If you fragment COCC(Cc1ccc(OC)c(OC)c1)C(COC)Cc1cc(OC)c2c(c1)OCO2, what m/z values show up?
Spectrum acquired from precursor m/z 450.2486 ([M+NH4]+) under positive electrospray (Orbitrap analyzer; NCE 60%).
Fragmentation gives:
BEGIN PEAKS
151.0754 1000 "C9H11O2+";
165.0548 497 "C9H9O3+";
177.0912 168 "C11H13O2+";
146.0726 126 "C10H10O+";
163.0754 119 "C10H11O2+";
107.0490 110 "C7H7O+";
131.0491 89 "C9H7O+";
103.0541 86 "C8H7+";
121.0647 68 "C8H9O+";
165.0910 63 "C10H13O2+";
91.0541 58 "C7H7+";
133.0648 57 "C9H9O+";
136.0519 54 "C8H8O2+";
147.0804 51 "C10H11O+";
161.0597 51 "C10H9O2+";
117.0698 47 "C9H9+"
END PEAKS
